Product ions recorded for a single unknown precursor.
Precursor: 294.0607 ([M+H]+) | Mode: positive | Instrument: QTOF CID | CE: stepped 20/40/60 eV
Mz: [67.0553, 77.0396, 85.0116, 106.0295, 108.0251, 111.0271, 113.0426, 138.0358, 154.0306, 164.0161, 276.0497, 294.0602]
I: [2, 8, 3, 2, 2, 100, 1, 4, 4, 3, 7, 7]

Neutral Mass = 293.0522
Formula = C14H12FNO3S
Rdbe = 9
Groups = carboxylic acid; amide; benzene ring; thiophene; aryl fluoride
Smiles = c1cscc1C(C)C(=O)Nc1cc(C(=O)O)ccc1F
Name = 4-fluoro-3-[2-(thiophen-3-yl)propanamido]benzoic acid
